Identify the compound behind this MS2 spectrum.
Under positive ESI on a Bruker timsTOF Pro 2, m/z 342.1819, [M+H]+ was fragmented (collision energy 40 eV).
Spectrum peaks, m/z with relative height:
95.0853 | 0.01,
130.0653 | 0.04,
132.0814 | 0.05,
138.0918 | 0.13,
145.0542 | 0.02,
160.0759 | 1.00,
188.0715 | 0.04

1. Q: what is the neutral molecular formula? C19H23N3O3
2. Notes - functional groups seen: amide, lactam, benzene ring
3. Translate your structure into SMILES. O=C1CC2(NC(=O)CN3CCc4ccccc4C3=O)CCCCC2N1
